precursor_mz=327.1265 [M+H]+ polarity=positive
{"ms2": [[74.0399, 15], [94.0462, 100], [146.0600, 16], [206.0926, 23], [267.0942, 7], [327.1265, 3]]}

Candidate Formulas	C14H16F2N4O3 (+0.5 ppm), C11H21Cl2FN6 (+1.1 ppm), C12H21F2N2O4P (-4.5 ppm); 28 CHNOPSFCl formulas within 5 ppm
Formula	C14H16F2N4O3
Precursor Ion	C14H17F2N4O3+
Fragments	267.0942 C13H13F2N2O2+, 206.0926 C10H12N3O2+, 146.0600 C9H8NO+, 94.0462 C3H6F2N+, 74.0399 C3H5FN+
Smiles	NC(CC(F)F)C(=O)Nc1ccc(C2CC(=O)NC(=O)N2)cc1
Instrument	Orbitrap ID-X
Collision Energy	NCE 20
